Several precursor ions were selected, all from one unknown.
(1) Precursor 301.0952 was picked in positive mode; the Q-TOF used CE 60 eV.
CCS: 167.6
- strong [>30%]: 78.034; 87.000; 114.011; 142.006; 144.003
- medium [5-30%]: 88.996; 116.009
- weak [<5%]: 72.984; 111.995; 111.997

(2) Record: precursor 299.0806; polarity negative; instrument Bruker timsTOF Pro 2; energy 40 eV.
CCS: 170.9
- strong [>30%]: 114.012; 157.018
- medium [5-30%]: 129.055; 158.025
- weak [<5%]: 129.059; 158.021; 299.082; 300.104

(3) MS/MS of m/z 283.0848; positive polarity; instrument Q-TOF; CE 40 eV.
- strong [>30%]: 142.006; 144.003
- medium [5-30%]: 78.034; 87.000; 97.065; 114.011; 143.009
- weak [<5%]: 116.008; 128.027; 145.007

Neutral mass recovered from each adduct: 300.0879 from 301.0952 as [M+H]+, 300.0879 from 299.0806 as [M-H]-, 300.0881 from 283.0848 as [M+H-H2O]+.
1. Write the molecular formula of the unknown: C13H17ClN2O4
2. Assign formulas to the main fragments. from the [M+H-H2O]+ precursor, 142.006 C6H5ClNO+, 114.011 C5H5ClN+, 97.065 C6H9O+, 78.034 C5H4N+
3. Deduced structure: Cn1cc(Cl)cc1C(=O)NCC1(C(=O)O)CCOCC1
4. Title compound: 4-{[(4-chloro-1-methyl-1H-pyrrol-2-yl)formamido]methyl}oxane-4-carboxylic acid
